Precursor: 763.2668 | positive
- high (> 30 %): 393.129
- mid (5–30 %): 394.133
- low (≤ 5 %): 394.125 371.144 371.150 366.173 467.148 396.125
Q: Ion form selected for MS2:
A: [2M+Na]+
Q: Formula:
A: C17H26N2O3S2
Q: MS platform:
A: Bruker timsTOF Pro 2
Q: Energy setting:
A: 20/40/60 eV combined
Q: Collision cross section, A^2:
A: 263.0
